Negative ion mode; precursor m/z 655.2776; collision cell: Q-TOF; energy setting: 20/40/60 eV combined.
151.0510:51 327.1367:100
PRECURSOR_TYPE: [2M-H]-. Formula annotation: C18H20N2O4. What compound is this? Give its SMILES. CCC(CNC(=O)c1cccc(=O)n1C)(C(=O)O)c1ccccc1. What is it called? 2-{[(1-methyl-6-oxo-1,6-dihydropyridin-2-yl)formamido]methyl}-2-phenylbutanoic acid.
